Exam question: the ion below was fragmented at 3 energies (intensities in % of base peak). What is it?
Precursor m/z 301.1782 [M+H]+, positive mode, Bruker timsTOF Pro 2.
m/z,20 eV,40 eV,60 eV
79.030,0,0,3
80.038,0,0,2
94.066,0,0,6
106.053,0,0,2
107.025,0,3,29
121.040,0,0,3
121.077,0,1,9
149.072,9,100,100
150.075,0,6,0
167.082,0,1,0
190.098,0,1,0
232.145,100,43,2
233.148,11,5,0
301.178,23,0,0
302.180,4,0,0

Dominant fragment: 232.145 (C13H18N3O+) at low energy, 149.072 (C8H9N2O+) at high energy.
What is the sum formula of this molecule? C15H20N6O. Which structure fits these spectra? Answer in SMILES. n12cc(C(=O)N3CCCC3Cn3ccnn3)nc1CCCC2.
